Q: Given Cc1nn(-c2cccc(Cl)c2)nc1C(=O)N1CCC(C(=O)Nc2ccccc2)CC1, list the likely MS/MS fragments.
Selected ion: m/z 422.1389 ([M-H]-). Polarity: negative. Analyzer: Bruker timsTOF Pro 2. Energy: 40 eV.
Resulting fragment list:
Big peaks (above 30% of base peak)	92.051 [C6H6N-] 165.022 192.033 [C9H7ClN3-]
Mid-size peaks (5-30%)	135.995 151.007 186.092 [C12H12NO-]
Small peaks (below 5%)	186.097 329.082 [C16H14ClN4O2-] 422.140 [C22H21ClN5O2-]
